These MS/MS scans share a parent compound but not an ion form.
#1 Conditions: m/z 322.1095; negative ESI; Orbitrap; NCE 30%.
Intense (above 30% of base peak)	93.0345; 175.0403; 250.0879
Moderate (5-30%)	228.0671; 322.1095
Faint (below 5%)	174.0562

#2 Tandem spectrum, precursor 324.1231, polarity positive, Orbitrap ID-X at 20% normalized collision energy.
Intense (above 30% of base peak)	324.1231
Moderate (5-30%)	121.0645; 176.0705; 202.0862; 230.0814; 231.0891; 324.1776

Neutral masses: 323.1168 from 322.1095 as [M-H]-, 323.1158 from 324.1231 as [M+H]+.
{"formula": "C19H17NO4", "fragments": "from the [M-H]- precursor, 250.0879 C16H12NO2-, 228.0671 C13H10NO3-, 174.0562 C10H8NO2-, 93.0345 C6H5O-", "smiles": "Cc1cc(=O)oc2cc(NC(=O)C(C)Oc3ccccc3)ccc12"}
